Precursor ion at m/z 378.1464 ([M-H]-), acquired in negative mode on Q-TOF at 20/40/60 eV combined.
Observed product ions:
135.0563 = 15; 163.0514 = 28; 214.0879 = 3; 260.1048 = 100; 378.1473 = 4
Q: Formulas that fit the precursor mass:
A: C13H23ClFN7O3 (+0.5 ppm), C21H21N3O4 (+1.2 ppm), C11H28ClFN5O4P (-3.9 ppm), C13H25F4N3O3S (-4.2 ppm); 94 CHNOPSFCl formulas within 10 ppm
Q: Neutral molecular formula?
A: C21H21N3O4
Q: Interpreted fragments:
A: 260.1048 C13H14N3O3-; 163.0514 C8H7N2O2-; 135.0563 C7H7N2O-
Q: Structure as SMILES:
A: c1(CC(=O)N2CCCC2C(=O)Nc2ccc3oc(=O)n(C)c3c2)ccccc1
